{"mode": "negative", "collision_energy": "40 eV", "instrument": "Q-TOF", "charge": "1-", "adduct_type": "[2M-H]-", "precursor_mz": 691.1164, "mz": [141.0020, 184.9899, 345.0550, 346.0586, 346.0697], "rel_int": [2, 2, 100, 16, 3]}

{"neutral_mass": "346.0623", "formula": "C16H14N2O5S", "smiles": "C1Cc2cc(NS(=O)(=O)c3ccc(C(=O)O)cc3)ccc2NC1=O", "name": "4-[(2-oxo-1,2,3,4-tetrahydroquinolin-6-yl)sulfamoyl]benzoic acid"}
